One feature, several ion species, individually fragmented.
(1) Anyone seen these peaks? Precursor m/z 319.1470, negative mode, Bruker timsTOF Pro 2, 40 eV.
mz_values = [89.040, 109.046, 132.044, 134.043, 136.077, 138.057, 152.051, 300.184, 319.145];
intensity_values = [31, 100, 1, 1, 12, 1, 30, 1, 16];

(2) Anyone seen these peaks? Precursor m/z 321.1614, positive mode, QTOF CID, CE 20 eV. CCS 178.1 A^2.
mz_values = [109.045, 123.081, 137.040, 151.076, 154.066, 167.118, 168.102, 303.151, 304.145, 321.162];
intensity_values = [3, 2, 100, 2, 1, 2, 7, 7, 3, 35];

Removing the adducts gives 320.1543 from 319.1470 as [M-H]-, 320.1541 from 321.1614 as [M+H]+.
- Which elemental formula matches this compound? C17H21FN2O3
- Peak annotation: from the [M-H]- precursor, 152.051 C8H7FNO-; 136.077 C8H10NO-; 109.046 C7H6F-; 89.040 C7H5-
- Tentative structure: Cc1c(F)cccc1C(=O)NC1CCC(=O)NC1C1CCCO1
